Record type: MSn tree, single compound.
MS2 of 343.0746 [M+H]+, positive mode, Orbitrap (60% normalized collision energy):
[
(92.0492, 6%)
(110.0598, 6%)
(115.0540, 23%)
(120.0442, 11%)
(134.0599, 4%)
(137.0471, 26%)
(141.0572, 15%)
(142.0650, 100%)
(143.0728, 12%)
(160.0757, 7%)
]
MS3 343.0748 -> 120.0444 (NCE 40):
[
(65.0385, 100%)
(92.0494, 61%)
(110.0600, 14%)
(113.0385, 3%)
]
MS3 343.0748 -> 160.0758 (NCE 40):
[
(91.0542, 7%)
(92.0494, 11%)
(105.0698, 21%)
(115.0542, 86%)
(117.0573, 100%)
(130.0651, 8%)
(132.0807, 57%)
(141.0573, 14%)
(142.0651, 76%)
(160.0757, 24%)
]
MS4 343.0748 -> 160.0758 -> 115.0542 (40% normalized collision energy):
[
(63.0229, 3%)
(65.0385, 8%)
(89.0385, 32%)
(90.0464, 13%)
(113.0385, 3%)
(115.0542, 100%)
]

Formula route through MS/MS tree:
C17H15N2O4S+ -(C10H9NO3S)-> C7H6NO+
Neutral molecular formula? C17H14N2O4S. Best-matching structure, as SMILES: c1c(C)cc2cccnc2c1S(=O)(=O)Nc1cccc(C(=O)O)c1.
